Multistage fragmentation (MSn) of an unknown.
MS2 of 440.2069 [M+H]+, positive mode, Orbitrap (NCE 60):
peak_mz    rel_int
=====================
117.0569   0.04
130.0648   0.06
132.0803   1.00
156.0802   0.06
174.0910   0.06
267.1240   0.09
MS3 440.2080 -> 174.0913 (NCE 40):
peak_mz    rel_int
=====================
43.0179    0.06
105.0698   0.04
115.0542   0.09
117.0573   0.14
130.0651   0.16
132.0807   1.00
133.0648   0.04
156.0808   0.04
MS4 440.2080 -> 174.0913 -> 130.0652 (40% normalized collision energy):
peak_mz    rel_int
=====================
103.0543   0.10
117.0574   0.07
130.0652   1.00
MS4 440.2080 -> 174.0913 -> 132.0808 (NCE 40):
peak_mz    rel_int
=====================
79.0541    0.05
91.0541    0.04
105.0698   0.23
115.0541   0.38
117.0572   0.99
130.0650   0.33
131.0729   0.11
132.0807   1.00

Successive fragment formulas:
C26H26N5O2+ -(C15H14N4O)-> C11H12NO+ -(C2H4O)-> C9H8N+
C26H26N5O2+ -(C15H14N4O)-> C11H12NO+ -(C2H2O)-> C9H10N+
FORMULA: C26H25N5O2
SMILES: CC(=O)N1CCC(NC(=O)c2cc(-c3ccccc3)nc3c2c(C)nn3C)c2ccccc21
